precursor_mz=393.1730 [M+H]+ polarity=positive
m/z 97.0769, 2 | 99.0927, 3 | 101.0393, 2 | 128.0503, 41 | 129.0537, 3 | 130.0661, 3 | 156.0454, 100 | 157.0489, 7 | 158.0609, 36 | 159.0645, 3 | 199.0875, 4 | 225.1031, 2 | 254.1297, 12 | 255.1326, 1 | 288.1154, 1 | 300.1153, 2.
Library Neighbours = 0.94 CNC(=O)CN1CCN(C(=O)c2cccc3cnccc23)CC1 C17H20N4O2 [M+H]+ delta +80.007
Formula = C22H21FN4O2
Name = N-(4-fluorophenyl)-2-[4-(quinoline-3-carbonyl)piperazin-1-yl]acetamide
Smiles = O=C(CN1CCN(C(=O)c2cnc3ccccc3c2)CC1)Nc1ccc(F)cc1
Instrument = Bruker timsTOF Pro 2
Collision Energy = 40 eV
Ccs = 195.4
